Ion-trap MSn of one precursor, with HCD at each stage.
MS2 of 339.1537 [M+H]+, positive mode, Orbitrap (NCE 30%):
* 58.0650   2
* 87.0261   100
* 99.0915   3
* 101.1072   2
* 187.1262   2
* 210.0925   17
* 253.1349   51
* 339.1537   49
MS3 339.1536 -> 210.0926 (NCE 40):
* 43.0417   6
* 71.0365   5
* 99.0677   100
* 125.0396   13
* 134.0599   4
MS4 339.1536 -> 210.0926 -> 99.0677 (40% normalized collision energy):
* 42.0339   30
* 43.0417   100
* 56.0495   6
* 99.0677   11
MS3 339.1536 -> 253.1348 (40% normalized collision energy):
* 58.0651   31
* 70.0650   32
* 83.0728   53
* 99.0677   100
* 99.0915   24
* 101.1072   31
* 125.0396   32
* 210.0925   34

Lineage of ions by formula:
C17H24FN2O2S+ -(C6H11NS)-> C11H13FNO2+ -(C6H4FO)-> C5H9NO+
C17H24FN2O2S+ -(C4H6S)-> C13H18FN2O2+
1. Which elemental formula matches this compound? C17H23FN2O2S
2. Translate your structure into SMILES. O=C(COc1ccccc1F)N1CCCN(C2CCSC2)CC1
